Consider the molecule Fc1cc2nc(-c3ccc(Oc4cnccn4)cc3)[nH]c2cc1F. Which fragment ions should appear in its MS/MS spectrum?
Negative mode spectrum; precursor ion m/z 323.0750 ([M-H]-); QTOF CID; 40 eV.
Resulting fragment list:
(216.0504,201) [C12H6F2N2-], (228.0496,37) [C13H6F2N2-], (244.0467,999) [C13H6F2N2O-], (254.0537,235), (267.0611,43), (268.0688,126), (295.0800,306) [C16H9F2N4-], (323.0749,187) [C17H9F2N4O-]
Ion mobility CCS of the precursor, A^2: 185.9
